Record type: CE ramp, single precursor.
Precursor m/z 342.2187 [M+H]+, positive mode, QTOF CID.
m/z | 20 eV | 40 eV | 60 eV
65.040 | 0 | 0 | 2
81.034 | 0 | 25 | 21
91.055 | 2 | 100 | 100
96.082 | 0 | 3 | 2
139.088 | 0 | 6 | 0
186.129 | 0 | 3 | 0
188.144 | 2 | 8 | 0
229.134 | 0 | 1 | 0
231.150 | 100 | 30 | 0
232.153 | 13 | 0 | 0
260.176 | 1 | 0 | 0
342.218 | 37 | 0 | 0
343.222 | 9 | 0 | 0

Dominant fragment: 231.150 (C14H19N2O+) at low energy, 91.055 (C7H7+) at high energy.
FORMULA	C20H27N3O2
SMILES	CN(Cc1ccco1)C(=O)NCC1CCN(Cc2ccccc2)CC1
